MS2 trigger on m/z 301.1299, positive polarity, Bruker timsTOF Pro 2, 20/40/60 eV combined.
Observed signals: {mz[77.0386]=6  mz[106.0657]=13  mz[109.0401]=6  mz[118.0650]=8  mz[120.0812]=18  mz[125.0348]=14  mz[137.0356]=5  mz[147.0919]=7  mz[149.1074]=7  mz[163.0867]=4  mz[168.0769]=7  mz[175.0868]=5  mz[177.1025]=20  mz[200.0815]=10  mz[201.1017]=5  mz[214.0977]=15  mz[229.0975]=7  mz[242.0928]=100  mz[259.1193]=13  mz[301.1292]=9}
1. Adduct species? [M+H]+
2. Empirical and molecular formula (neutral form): C15H16N4O3
3. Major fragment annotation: 242.0928 C13H12N3O2+; 177.1025 C10H13N2O+; 120.0812 C8H10N+
4. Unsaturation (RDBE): 10
5. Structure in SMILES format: Cc1nnc(CC(=O)N2CCN(c3ccccc3)C(=O)C2)o1
